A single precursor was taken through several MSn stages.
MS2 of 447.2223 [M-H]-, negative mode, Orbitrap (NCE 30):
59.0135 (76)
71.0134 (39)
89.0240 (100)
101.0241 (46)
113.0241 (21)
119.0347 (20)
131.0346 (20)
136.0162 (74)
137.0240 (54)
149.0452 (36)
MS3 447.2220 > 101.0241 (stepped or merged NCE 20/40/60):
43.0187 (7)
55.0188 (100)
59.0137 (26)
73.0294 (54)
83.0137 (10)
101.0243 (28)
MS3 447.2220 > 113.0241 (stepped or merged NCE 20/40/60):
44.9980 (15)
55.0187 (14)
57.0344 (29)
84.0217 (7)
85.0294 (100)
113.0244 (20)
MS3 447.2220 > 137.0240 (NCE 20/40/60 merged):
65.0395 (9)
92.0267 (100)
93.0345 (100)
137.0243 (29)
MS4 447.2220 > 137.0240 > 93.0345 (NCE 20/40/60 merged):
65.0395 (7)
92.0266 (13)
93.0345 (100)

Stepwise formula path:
C21H35O10- -(C17H30O7)-> C4H5O3-
C21H35O10- -(C16H30O7)-> C5H5O3-
C21H35O10- -(C14H30O7)-> C7H5O3- -(CO2)-> C6H5O-
1. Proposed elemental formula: C21H36O10
2. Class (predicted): Prenol lipids / Terpene glycosides
3. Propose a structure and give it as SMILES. CC(C)=CCCC(C)=CCOC1OC(COC2OCC(O)(CO)C2O)C(O)C(O)C1O
